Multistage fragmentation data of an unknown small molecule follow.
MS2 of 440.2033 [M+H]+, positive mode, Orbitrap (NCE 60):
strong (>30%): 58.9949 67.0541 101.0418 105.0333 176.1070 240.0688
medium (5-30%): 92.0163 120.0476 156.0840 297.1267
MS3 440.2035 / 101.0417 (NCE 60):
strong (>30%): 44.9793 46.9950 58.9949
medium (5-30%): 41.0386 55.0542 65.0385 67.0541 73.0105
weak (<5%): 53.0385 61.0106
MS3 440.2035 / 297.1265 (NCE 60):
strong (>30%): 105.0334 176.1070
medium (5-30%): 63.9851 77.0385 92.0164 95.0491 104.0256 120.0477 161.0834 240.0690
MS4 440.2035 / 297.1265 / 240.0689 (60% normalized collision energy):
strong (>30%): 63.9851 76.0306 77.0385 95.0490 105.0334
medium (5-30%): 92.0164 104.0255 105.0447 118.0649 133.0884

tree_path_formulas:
C21H34N3O3S2+, minus C16H25N3O3S gives C5H9S+
C21H34N3O3S2+, minus C7H13NS gives C14H21N2O3S+, minus C3H7N gives C11H14NO3S+
Q: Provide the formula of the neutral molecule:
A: C21H33N3O3S2
Q: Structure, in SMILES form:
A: CCN(CC)S(=O)(=O)c1ccc(C(=O)N2CCCN(C3CCSCC3)CC2)cc1
